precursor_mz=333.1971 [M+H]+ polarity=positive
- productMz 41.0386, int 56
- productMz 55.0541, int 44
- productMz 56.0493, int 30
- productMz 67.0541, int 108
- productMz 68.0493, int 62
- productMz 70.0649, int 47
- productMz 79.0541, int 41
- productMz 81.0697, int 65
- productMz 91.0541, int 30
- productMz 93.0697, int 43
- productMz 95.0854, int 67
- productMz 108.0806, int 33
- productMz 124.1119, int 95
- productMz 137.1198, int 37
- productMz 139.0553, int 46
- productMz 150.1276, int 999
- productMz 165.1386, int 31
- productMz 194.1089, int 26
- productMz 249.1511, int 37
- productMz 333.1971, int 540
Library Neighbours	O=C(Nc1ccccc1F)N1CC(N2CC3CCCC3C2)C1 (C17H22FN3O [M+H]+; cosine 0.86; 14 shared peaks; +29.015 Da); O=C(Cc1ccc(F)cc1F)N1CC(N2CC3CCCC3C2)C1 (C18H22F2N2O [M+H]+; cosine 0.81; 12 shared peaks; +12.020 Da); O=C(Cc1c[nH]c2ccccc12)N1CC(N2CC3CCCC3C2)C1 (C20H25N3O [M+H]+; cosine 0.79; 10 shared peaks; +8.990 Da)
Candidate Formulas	C19H25FN2O2 (-0.6 ppm), C16H29ClF4 (+1.3 ppm), C14H26ClFN6 (+2.0 ppm), C16H26F2N2O3 (-4.0 ppm); 15 CHNOPSFCl formulas within 5 ppm
Formula	C19H25FN2O2
Diagnostic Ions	70.0649 = pyrrolinium (proline/pyrrolidine immonium)
Groups	amide; tertiary amine; benzene ring; pyrrolidine; aryl fluoride
Smiles	C1C(N2CC3CCCC3C2)CN1C(=O)C(C)Oc1ccccc1F
Instrument	Orbitrap ID-X, MSn scans merged into one pseudo-MS2
Collision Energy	NCE 20/30/40/60 merged
